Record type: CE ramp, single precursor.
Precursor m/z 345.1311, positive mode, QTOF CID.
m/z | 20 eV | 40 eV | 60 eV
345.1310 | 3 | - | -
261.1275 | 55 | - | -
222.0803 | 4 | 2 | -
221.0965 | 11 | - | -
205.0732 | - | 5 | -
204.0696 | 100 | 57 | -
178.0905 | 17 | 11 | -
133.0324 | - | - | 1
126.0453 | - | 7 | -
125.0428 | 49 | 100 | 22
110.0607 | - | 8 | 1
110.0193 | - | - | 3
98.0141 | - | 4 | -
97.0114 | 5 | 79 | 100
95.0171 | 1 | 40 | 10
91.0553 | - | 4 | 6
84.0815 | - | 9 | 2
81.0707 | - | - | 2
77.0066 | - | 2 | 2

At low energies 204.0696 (C8H14NO3S+) dominates the spectrum; 97.0114 (C5H5S+) does so at high energies.
Question: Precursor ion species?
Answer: [M+H]+
Question: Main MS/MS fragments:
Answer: 261.1275 C11H21N2O3S+; 221.0965 C8H17N2O3S+; 204.0696 C8H14NO3S+; 178.0905 C7H16NO2S+; 125.0428 C7H9S+; 97.0114 C5H5S+; 95.0171 C2H7O2S+
Question: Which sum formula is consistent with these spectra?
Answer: C15H24N2O3S2
Question: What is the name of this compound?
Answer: 4-(ethanesulfonyl)-N-[1-(thiophen-2-yl)propyl]piperidine-1-carboxamide
Question: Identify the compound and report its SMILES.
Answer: CCC(NC(=O)N1CCC(S(=O)(=O)CC)CC1)c1cccs1
